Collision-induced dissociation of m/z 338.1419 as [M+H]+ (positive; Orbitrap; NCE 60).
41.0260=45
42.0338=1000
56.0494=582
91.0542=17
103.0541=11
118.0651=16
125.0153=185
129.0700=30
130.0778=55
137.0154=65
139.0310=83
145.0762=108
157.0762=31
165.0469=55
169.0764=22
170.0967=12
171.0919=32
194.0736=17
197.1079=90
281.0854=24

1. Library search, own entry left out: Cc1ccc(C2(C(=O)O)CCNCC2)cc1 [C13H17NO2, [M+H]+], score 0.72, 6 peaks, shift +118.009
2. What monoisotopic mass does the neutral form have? 337.1346
3. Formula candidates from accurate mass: C20H20ClN3 (+0.1 ppm), C12H21ClF5N3 (+0.6 ppm), C12H23F4NO3S (+3.4 ppm), C10H20F5N5S (-4.0 ppm), C12H18F3N5O3 (-4.6 ppm); 25 CHNOPSFCl formulas within 5 ppm
4. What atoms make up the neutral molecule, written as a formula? C20H20ClN3
5. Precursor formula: C20H21ClN3+
6. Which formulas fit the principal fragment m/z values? 197.1079 C13H13N2+; 145.0762 C9H9N2+; 125.0153 C7H6Cl+; 56.0494 C3H6N+; 42.0338 C2H4N+
7. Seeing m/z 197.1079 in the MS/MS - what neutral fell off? C7H8ClN
8. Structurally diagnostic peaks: 125.0153 = chlorobenzyl
9. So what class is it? Benzenoids > Benzene and substituted derivatives > Diphenylmethanes
10. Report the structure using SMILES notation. Clc1ccc(C2(c3ccc(-c4cn[nH]c4)cc3)CCNCC2)cc1
